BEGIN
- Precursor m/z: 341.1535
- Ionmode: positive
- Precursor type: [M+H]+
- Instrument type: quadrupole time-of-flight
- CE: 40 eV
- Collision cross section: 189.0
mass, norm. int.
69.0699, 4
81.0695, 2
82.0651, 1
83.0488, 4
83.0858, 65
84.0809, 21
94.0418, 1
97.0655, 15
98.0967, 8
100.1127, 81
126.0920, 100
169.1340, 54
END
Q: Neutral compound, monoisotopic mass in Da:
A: 340.1457
Q: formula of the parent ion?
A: C16H25N2O4S+
Q: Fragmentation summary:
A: 169.1340 C9H17N2O+, 126.0920 C7H12NO+, 100.1127 C6H14N+, 98.0967 C6H12N+, 97.0655 C6H9O+, 84.0809 C5H10N+, 83.0858 C6H11+, 83.0488 C5H7O+
Q: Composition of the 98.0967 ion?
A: C6H12N+
Q: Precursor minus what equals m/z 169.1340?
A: C7H8O3S
Q: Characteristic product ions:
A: 84.0809 = tetrahydropyridinium (piperidine type)
Q: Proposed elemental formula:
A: C16H24N2O4S
Q: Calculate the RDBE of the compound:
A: 6
Q: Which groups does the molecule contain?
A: sulfone, urea, benzene ring, piperidine
Q: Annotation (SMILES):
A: C(=O)(NCCOc1ccc(S(C)(=O)=O)cc1)N1CCC(C)CC1
Q: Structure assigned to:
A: N-[2-(4-methanesulfonylphenoxy)ethyl]-4-methylpiperidine-1-carboxamide
